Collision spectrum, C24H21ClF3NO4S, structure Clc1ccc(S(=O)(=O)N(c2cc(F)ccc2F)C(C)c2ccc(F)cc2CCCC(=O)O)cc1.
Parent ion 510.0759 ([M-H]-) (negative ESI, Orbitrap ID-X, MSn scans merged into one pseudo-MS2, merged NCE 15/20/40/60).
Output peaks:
Mass	Abund	Ion
87.0113	0.06
107.0176	0.08
126.9956	0.03
127.0239	0.15
128.0316	0.41	C6H4F2N-
182.0409	0.04
218.0174	0.11
238.0235	0.14
301.9848	1.00
510.0748	0.04	C24H20ClF3NO4S-
